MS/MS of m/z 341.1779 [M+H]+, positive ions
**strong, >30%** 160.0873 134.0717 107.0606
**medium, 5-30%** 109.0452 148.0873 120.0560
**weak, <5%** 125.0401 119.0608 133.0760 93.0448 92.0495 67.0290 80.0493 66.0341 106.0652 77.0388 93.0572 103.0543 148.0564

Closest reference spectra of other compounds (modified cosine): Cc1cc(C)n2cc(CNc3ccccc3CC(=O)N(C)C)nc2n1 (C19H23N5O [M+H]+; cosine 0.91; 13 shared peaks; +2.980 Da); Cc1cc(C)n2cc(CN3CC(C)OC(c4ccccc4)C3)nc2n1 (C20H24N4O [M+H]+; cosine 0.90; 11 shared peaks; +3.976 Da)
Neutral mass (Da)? 340.1699
Formula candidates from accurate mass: C19H21FN4O (+2.0 ppm), C11H22F6N4O (+2.5 ppm), C18H29ClN2S (-9.9 ppm); 44 CHNOPSFCl formulas within 10 ppm
What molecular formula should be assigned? C19H21FN4O
Annotation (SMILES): Cc1cc(C)n2cc(CN3CCOC(c4ccc(F)cc4)C3)nc2n1
Instrument: Bruker timsTOF Pro 2
Collision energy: 60 eV
Collision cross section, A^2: 186.2
